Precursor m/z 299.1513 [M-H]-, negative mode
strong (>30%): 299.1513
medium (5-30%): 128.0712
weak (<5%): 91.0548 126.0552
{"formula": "C16H20N4O2", "rdbe": "9", "smiles": "O=C(O)C1CCCCN1Cc1cn(Cc2ccccc2)nn1", "instrument": "Orbitrap ID-X", "collision_energy": "NCE 20"}
